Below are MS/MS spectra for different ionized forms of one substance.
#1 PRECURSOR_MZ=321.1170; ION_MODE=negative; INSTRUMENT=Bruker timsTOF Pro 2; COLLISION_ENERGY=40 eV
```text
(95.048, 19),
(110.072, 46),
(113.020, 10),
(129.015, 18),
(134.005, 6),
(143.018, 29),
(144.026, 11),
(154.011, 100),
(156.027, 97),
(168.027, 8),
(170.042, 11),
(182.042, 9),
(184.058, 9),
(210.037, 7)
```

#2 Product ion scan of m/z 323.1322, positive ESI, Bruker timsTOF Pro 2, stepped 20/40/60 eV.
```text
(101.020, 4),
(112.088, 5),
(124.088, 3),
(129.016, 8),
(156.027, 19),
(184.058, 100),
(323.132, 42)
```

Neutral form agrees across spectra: 322.1243 from 321.1170 as [M-H]-, 322.1249 from 323.1322 as [M+H]+.
- Which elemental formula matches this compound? C15H16F2N4O2
- Give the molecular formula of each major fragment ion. from the [M-H]- precursor, 156.027 C7H4F2NO-, 154.011 C7H2F2NO-, 144.026 C9H3FN-, 129.015 C6H3F2O-, 110.072 C5H8N3-
- Propose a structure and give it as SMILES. Cc1cc(NC(=O)CN2CCOc3cc(F)c(F)cc32)n(C)n1
